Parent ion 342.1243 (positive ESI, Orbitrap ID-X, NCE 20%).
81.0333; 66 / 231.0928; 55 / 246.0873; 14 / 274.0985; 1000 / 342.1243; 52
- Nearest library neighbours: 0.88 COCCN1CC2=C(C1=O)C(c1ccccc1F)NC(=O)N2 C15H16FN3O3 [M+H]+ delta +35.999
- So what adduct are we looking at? [M+H]+
- Write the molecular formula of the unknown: C18H16FN3O3
- Peak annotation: 274.0985 C14H13FN3O2+, 231.0928 C13H12FN2O+, 81.0333 C5H5O+
- Proposed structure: CN1C(=O)NC(c2ccc(F)cc2)C2=C1CN(Cc1ccco1)C2=O
